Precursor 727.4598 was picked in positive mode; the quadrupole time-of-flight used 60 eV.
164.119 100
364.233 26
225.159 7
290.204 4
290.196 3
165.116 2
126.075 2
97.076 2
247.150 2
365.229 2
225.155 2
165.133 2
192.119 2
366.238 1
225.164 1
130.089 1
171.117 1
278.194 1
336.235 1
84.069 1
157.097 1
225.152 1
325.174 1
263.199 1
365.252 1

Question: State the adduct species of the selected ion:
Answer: [2M+H]+
Question: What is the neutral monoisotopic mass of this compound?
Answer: 363.2270
Question: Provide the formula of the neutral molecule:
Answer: C18H29N5O3
Question: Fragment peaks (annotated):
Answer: 364.233 C18H30N5O3+; 225.159 C12H21N2O2+; 164.119 C9H14N3+
Question: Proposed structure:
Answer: CCOCC(=O)N1CCN(C2CCCN(c3cc(C)nn3C)C2=O)CC1
Question: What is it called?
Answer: 1-(1,3-dimethyl-1H-pyrazol-5-yl)-3-[4-(2-ethoxyacetyl)piperazin-1-yl]piperidin-2-one
